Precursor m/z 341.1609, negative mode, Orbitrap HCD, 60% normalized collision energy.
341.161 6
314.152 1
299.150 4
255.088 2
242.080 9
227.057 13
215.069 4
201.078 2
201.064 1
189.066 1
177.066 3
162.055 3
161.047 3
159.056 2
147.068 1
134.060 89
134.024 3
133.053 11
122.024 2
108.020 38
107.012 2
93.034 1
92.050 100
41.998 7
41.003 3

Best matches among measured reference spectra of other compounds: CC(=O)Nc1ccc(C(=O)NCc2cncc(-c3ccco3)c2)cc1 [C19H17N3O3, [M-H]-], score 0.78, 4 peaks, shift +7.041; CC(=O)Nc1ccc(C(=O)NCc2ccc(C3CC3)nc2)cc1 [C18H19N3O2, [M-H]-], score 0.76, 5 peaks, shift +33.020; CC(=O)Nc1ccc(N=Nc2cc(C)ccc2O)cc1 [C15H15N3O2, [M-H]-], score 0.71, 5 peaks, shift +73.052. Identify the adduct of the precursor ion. [M-H]-. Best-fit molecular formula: C18H22N4O3. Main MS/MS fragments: 227.057 C11H7N4O2-, 134.060 C8H8NO-, 108.020 C4H2N3O-, 92.050 C6H6N-, 41.998 CNO-. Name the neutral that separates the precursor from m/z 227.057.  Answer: C7H14O. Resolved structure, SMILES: CC(=O)Nc1ccc(C(=O)Nc2cnn(CC3CCOCC3)c2)cc1.
